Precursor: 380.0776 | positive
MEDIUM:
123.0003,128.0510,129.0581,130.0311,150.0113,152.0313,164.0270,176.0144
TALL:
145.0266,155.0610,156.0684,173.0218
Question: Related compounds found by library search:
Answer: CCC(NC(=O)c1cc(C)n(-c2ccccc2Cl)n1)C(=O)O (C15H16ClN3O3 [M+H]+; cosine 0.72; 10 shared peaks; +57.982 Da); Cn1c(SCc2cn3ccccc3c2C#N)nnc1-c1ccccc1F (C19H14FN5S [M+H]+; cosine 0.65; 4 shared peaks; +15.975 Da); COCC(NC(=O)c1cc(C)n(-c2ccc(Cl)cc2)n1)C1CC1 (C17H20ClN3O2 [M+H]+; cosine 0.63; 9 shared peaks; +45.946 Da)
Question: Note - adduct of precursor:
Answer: [M+H]+
Question: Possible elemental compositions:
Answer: C18H13ClF3N3O (+1.1 ppm), C18H16ClF2N3S (-4.8 ppm), C19H6FN9 (-7.1 ppm), C11H23Cl2N3O5S (-8.5 ppm); 150 CHNOPSFCl formulas within 10 ppm
Question: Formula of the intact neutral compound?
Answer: C18H13ClF3N3O
Question: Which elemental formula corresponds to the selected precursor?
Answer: C18H14ClF3N3O+
Question: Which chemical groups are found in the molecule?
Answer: amide; benzene ring; pyrazole; trifluoromethyl; aryl chloride
Question: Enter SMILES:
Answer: Cc1cc(NC(=O)c2ccccc2C(F)(F)F)nn1-c1ccc(Cl)cc1
Question: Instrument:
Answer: Bruker timsTOF Pro 2
Question: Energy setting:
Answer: 60 eV
Question: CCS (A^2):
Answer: 185.3
